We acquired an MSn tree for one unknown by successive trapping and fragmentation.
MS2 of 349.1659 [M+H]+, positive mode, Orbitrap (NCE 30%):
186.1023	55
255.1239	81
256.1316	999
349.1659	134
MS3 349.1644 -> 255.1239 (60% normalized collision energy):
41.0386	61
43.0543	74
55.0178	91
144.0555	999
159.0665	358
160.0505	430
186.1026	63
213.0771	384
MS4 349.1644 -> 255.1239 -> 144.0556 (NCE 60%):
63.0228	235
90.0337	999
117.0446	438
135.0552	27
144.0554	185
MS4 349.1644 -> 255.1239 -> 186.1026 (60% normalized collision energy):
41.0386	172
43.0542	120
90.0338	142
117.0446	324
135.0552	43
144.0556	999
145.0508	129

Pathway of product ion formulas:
C20H21N4O2+ -(C6H6O)-> C14H15N4O+
Q: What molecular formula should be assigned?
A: C20H20N4O2
Q: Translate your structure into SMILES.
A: CCCn1cnc2ccc(-c3noc(C(C)Oc4ccccc4)n3)cc21
Q: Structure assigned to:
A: 6-[5-(1-PHENOXYETHYL)-1,2,4-OXADIAZOL-3-YL]-1-PROPYL-1H-1,3-BENZODIAZOLE
